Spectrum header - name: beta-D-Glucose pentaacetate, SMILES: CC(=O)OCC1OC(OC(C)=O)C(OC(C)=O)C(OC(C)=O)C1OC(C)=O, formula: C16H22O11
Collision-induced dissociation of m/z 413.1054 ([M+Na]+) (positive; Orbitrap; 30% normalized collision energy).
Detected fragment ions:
(353.0866 0.399) = C16H17O9+,(293.0650 0.220),(251.0543 0.710),(233.0441 0.103),(211.0613 0.093) = C10H11O5+,(191.0327 0.130),(169.0503 0.327) = C8H9O4+,(139.0390 0.068) = C7H7O3+,(127.0394 0.189) = C6H7O3+,(109.0288 1.000) = C6H5O2+
